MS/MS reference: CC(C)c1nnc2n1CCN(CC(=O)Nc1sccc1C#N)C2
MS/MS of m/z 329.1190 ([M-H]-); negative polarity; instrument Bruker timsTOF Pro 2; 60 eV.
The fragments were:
**large** 89.0142 [C5HN2-],121.9939 [C5H2N2S-]
**medium** 95.9908 [C4H2NS-],123.0014 [C5H3N2S-],81.9750,108.0566 [C5H6N3-],206.0387 [C9H8N3OS-]
**small** 124.0876 [C6H10N3-]
Collision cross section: 181.5
